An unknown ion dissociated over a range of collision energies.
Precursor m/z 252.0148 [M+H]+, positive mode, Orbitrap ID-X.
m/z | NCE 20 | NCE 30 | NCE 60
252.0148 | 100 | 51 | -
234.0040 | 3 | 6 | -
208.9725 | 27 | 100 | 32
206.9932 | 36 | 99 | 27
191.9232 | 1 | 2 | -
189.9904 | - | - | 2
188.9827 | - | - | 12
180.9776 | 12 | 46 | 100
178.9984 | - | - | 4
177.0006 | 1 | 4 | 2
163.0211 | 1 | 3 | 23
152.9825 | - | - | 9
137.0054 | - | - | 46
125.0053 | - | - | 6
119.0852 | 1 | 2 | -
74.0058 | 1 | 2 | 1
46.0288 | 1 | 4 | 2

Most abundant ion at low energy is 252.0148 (C11H10NO2S2+); at high energy it is 180.9776 (C8H5OS2+).
FRAGMENTS	208.9725 C9H5O2S2+, 206.9932 C10H7OS2+, 188.9827 C10H5S2+, 180.9776 C8H5OS2+
FORMULA	C11H9NO2S2
SMILES	O=C1NCCSc2c1sc1ccc(O)cc21
NAME	kb NB 142-70
